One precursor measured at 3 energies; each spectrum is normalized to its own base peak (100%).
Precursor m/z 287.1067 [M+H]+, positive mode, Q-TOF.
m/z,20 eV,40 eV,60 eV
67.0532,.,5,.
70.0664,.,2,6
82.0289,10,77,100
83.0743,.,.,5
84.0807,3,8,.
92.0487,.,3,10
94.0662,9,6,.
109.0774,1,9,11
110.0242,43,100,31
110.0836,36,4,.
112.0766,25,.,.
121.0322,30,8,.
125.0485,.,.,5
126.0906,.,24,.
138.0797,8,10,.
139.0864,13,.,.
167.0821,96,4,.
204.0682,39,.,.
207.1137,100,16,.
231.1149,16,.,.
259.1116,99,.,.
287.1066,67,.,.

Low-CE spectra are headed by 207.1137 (C11H15N2O2+); high-CE spectra are headed by 82.0289 (C4H4NO+).
1. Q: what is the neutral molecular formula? C12H18N2O4S
2. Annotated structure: Cc1cc(C(=O)N(C(C)CS(C)(=O)=O)C2CC2)on1
